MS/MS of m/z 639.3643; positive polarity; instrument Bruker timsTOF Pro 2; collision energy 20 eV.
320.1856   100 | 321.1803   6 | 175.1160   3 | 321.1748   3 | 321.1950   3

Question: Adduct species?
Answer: [2M+H]+
Question: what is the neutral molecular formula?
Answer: C18H25NO4
Question: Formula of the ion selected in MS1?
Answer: C36H51N2O8+
Question: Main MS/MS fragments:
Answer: 320.1856 C18H26NO4+
Question: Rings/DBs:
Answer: 7
